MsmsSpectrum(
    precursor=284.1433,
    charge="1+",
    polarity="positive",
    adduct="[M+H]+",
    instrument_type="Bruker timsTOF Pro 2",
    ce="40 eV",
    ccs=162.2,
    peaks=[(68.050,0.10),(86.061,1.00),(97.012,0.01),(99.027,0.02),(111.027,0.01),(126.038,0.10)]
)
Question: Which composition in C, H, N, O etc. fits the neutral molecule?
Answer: C13H21N3O2S
Question: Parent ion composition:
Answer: C13H22N3O2S+
Question: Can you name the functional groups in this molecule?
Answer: amide, alcohol, secondary amine, tertiary amine, pyrrolidine, thiophene
Question: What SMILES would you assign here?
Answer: CN(C)C(CNC(=O)C1CC(O)CN1)c1cccs1
